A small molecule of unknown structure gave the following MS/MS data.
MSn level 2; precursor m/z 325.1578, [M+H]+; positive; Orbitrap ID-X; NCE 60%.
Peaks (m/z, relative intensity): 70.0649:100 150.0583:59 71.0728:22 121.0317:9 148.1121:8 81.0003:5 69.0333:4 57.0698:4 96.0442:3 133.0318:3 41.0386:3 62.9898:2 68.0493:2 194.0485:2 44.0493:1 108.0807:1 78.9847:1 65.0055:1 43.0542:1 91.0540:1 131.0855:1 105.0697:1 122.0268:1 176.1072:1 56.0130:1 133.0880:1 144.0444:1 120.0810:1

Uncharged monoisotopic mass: 324.1508
Ion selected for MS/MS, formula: C16H25N2O3S+
Assign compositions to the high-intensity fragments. 150.0583 C5H12NO2S+, 148.1121 C10H14N+, 121.0317 C4H9O2S+, 71.0728 C4H9N+, 70.0649 C4H8N+
Looking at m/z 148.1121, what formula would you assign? C10H14N+
The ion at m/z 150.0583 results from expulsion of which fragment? C11H13NO
Motif-indicating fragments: 70.0649 = pyrrolinium (proline/pyrrolidine immonium), 57.0698 = butyl cation
Molecular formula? C16H24N2O3S
Rings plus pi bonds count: 6
Contained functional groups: urea, benzene ring, pyrrolidine
SMILES: CC(C)(C)c1ccc(NC(=O)N2CCC(S(C)(=O)=O)C2)cc1
